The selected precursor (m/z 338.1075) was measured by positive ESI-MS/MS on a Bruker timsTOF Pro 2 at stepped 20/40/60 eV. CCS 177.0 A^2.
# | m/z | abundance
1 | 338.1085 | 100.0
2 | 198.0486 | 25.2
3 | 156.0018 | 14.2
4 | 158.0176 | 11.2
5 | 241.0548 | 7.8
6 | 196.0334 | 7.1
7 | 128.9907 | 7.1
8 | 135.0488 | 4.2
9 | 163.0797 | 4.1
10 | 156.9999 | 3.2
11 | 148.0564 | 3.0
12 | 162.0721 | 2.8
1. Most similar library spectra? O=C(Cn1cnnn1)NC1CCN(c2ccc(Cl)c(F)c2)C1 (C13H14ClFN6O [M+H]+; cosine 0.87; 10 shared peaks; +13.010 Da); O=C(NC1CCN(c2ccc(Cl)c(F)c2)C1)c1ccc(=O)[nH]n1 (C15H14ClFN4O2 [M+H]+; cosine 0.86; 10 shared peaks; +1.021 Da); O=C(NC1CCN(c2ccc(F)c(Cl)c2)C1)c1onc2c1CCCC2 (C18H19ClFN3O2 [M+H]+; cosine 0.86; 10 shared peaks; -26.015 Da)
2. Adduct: [M+H]+
3. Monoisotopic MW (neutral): 337.0993
4. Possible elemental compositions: C16H17ClFN3O2 (+2.6 ppm), C15H17FN3O3P (+3.2 ppm), C22H12FN3 (-3.9 ppm), C19H13F2N3O (-7.3 ppm), C10H20N5O4PS (+8.5 ppm); 74 CHNOPSFCl formulas within 10 ppm
5. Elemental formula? C16H17ClFN3O2
6. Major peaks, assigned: 241.0548 C11H11ClFN2O+; 198.0486 C10H10ClFN+; 196.0334 C10H8ClFN+; 158.0176 C7H6ClFN+; 156.0018 C7H4ClFN+
7. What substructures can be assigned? imide; aniline nitrogen; urea; benzene ring; pyrrolidine; aryl fluoride; aryl chloride
8. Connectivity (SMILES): O=C1C2CCCN2C(=O)N1C1CCN(c2ccc(F)c(Cl)c2)C1
